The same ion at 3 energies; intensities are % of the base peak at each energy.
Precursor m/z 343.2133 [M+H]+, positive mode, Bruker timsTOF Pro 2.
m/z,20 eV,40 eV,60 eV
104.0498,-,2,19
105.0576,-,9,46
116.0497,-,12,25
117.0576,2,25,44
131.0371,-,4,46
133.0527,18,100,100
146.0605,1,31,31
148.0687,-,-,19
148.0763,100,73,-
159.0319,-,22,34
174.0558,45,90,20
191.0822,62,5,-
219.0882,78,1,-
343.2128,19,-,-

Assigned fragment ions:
219.0882 C10H11N4O2+; 133.0527 C6H5N4+; 131.0371 C6H3N4+; 105.0576 C7H7N+
Formula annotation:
C19H26N4O2
Write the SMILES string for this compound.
C1C(C)C(NC(=O)c2cn(-c3ccc(OC)cc3)nn2)CCC1(C)C
